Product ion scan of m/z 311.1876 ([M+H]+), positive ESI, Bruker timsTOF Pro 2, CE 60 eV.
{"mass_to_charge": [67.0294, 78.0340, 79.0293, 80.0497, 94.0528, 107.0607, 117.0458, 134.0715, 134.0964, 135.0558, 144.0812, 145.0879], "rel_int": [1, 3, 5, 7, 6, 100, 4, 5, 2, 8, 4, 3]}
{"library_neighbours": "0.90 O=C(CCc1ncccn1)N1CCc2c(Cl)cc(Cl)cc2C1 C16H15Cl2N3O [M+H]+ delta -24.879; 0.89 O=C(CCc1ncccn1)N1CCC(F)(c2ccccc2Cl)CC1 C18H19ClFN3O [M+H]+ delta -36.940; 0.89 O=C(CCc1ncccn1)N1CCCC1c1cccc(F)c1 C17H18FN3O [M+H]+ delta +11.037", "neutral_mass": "310.1794", "candidate_formulas": "C15H23FN4O2 (-0.6 ppm), C18H22N4O (+3.1 ppm), C14H27FO6 (+3.7 ppm), C8H20F2N10O (+4.4 ppm), C10H26N6O3S (+5.2 ppm); 22 CHNOPSFCl formulas within 10 ppm", "formula": "C18H22N4O", "groups": "amide, aniline nitrogen, benzene ring, pyrimidine", "smiles": "CC1CN(C)c2ccccc2CN1C(=O)CCc1ncccn1"}
